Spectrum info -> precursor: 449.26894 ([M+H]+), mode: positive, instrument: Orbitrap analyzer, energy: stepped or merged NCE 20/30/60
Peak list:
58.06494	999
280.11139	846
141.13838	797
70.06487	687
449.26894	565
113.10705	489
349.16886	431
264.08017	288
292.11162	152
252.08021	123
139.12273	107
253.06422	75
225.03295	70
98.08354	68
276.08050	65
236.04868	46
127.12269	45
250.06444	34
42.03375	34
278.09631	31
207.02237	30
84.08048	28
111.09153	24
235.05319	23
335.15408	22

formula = C22H36N6O2S
smiles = CCOC(=O)c1sc2nc(CN(C)C)nc(N(C)CCCN3CCN(C)CC3)c2c1C
